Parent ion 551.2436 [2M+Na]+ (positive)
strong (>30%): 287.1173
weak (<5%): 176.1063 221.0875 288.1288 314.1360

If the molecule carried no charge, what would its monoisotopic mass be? 264.1274
Provide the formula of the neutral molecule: C14H17FN2O2
Can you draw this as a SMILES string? Cc1cc(NC(=O)C2CCN(C)C(=O)C2)ccc1F
Which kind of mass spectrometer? Bruker timsTOF Pro 2
Energy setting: stepped 20/40/60 eV
CCS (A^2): 224.8
